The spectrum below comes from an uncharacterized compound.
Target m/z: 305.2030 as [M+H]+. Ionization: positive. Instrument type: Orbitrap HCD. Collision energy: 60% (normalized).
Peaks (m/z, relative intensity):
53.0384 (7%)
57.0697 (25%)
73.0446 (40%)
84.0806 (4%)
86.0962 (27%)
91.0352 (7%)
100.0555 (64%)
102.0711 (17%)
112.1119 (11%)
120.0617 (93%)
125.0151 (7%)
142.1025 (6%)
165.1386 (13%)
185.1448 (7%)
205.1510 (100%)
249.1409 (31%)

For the [M+H]+ case the neutral comes to 305.2030 - 1.0073 = 304.1957 Da.
Formula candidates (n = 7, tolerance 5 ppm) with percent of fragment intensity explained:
C15H26F2N2O2 -1.7 ppm, 99%
C18H25FN2O +2.1 ppm, 48%
C16H30FO2P -3.4 ppm, 46%
C17H30ClFO -3.9 ppm, 22%
C10H24N8O3 -4.6 ppm, 26%
C18H25FN2O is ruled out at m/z 205.1510, a fragment that C15H26F2N2O2 explains as C10H19F2N2+.
Most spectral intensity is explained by C15H26F2N2O2; it sits at -1.7 ppm with RDBE 3.
Annotated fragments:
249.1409 C11H19F2N2O2+, loss of butene (C4H8)
205.1510 C10H19F2N2+, loss of C5H8O2 (Boc group as isobutene + CO2)
165.1386 C10H17N2+, loss of C5H10F2O2
120.0617 C5H8F2N+, loss of C10H19NO2
102.0711 C5H9FN+, loss of C10H18FNO2
100.0555 C5H7FN+, loss of C10H20FNO2
86.0962 C5H12N+, loss of C10H15F2NO2
73.0446 C4H6F+, loss of C11H21FN2O2
57.0697 C4H9+, loss of C11H18F2N2O2; butyl cation
Fragment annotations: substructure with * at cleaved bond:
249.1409 *OC(=O)N1CCC(N2CCCCC2)C(F)(F)C1
205.1510 *N1CCC(N2CCCCC2)C(F)(F)C1
120.0617 *C1CCN(*)CC1(F)F
86.0962 *N1CCCCC1
Best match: CC(C)(C)OC(=O)N1CCC(N2CCCCC2)C(F)(F)C1 [C15H26F2N2O2]
